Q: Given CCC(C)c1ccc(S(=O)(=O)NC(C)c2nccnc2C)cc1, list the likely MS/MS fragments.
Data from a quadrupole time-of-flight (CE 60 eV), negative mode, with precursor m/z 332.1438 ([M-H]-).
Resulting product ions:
78.974 5
118.064 11
134.074 7
148.113 13
182.027 100
183.035 25
197.063 8
212.076 21
